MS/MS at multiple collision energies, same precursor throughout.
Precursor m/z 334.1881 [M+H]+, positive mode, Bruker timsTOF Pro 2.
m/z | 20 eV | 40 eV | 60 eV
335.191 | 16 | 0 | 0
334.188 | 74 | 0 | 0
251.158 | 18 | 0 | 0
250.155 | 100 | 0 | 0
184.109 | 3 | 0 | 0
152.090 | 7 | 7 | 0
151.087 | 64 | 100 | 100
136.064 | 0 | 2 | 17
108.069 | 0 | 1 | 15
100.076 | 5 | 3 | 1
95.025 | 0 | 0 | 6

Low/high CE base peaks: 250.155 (C13H20N3O2+) / 151.087 (C8H11N2O+).
Note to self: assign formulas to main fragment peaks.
250.155 C13H20N3O2+, 151.087 C8H11N2O+, 108.069 C6H8N2+
Chemical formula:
C16H23N5O3
Tentative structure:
O=C(c1cc(C(C)(C)C)n[nH]1)N1CC(OC)CC1c1nc(C)no1
Name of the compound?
5-[(2R,4R)-1-(3-tert-butyl-1H-pyrazole-5-carbonyl)-4-methoxypyrrolidin-2-yl]-3-methyl-1,2,4-oxadiazole
